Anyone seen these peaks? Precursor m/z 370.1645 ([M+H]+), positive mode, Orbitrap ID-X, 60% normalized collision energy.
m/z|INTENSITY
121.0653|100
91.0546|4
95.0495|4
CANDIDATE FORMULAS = C21H23NO5 (-1.1 ppm), C16H32ClNO2S2 (+2.5 ppm), C14H23N7O3S (-2.9 ppm), C14H20FN7O4 (+3.1 ppm), C16H26F3NO3S (-3.6 ppm); 33 CHNOPSFCl formulas within 5 ppm
FORMULA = C21H23NO5
SMILES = COc1ccc(CN2CC3c4ccc(OC)cc4OCC3(C(=O)O)C2)cc1
